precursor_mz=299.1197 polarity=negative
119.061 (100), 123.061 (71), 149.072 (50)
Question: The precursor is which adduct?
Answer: [M-H]-
Question: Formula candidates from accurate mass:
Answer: C9H21FN4O4S (+0.7 ppm), C17H17FN2O2 (-1.4 ppm), C12H20F4N2S (-4.5 ppm), C12H20N4O3S (+4.5 ppm); 20 CHNOPSFCl formulas within 5 ppm
Question: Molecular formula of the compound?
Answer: C17H17FN2O2
Question: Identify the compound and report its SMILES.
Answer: CC(C(=O)Nc1cnc2c(c1)COCC2)c1cccc(F)c1
Question: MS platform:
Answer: Orbitrap ID-X
Question: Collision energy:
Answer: NCE 60%
